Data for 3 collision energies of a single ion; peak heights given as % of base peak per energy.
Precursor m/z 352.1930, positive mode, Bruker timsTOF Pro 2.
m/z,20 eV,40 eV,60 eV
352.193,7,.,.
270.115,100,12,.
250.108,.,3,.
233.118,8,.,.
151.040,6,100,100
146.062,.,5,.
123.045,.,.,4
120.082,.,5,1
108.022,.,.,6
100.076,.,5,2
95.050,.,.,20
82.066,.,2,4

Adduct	[M+H]+
Formula	C19H26FNO4
Smiles	COc1ccc(C(=O)N2CCC(F)(CO)C2)c(OC2CCCCC2)c1
